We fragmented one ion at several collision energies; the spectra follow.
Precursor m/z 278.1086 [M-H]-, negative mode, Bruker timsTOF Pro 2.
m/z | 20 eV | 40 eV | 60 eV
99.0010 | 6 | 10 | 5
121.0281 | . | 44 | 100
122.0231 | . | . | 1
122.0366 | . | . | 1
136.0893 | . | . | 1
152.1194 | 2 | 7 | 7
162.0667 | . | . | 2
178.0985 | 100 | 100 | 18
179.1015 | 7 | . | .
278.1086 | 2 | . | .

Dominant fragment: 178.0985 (C9H12N3O-) at low energy, 121.0281 (C5H3N3O-) at high energy.
1. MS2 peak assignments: 178.0985 C9H12N3O-; 121.0281 C5H3N3O-; 99.0010 C3H3N2S-
2. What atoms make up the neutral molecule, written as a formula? C12H17N5OS
3. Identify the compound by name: 3-[5-(2,2-dimethylpropyl)-1H-pyrazol-3-yl]-1-(1,3-thiazol-2-yl)urea
4. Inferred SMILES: CC(C)(C)Cc1cc(NC(=O)Nc2nccs2)n[nH]1
